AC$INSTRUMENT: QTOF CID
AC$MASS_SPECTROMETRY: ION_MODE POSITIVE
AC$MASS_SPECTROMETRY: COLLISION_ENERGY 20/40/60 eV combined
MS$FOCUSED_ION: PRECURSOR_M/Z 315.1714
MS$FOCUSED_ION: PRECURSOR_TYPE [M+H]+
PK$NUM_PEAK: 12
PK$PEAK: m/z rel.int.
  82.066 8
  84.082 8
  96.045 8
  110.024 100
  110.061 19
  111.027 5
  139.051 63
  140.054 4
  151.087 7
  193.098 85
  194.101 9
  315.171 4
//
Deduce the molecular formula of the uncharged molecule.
C18H22N2O3
Proposed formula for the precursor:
C18H23N2O3+
Interpreted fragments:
193.098 C10H13N2O2+; 139.051 C6H7N2O2+; 110.024 C5H4NO2+
m/z 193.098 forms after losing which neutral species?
C8H10O
Any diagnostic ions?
84.082 = tetrahydropyridinium (piperidine type)
Determine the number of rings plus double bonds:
9
functional_groups:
amide; benzene ring; piperidine
Please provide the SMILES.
Cc1ccc(C)c(OC2CCN(C(=O)c3cc(C)on3)CC2)c1
